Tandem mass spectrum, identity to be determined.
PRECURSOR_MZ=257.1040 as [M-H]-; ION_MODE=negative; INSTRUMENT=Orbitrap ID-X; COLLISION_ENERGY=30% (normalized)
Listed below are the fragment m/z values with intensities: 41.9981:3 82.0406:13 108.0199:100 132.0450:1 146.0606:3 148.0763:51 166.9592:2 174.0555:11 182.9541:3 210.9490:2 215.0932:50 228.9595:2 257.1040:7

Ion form [M-H]-; neutral M computed as 257.1040 + 1.0073 = 258.1113.
Note: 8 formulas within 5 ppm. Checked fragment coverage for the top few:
C10H18ClF3N2 +0.8 ppm, 42%
C13H14N4O2 -1.5 ppm, 97%
C8H14F4N4O +3.5 ppm, 55%
Given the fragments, C13H14N4O2 is the most plausible formula (-1.5 ppm; RDBE 9).
Working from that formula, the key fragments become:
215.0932 C11H11N4O-, loss of ketene (C2H2O)
174.0555 C10H8NO2-, loss of C3H5N3
148.0763 C9H10NO-, loss of C4H3N3O
108.0199 C4H2N3O-, loss of C9H11NO
82.0406 C3H4N3-, loss of C10H9NO2
Match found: C13H14N4O2 / CC(=O)NC(C(=O)Nc1ccn[nH]1)c1ccccc1
